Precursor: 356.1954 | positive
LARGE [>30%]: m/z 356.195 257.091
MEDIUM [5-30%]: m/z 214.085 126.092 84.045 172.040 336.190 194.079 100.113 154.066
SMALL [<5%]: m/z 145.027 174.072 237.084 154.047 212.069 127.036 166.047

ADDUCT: [M+H]+
FORMULA: C18H24F3N3O
FRAGMENTS: 336.190 C18H24F2N3O+, 257.091 C12H12F3N2O+, 237.084 C12H11F2N2O+, 214.085 C11H11F3N+, 145.027 C7H4F3+, 126.092 C7H12NO+, 100.113 C6H14N+, 84.045 C4H6NO+
NEUTRAL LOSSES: FH (hydrogen fluoride) to 336.190
NAME: 3-cyclopropyl-3-(propan-2-yl)-1-{1-[2-(trifluoromethyl)phenyl]pyrrolidin-3-yl}urea
SMILES: CC(C)N(C(=O)NC1CCN(c2ccccc2C(F)(F)F)C1)C1CC1
INSTRUMENT: Bruker timsTOF Pro 2
COLLISION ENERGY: 20/40/60 eV combined
CCS: 177.4
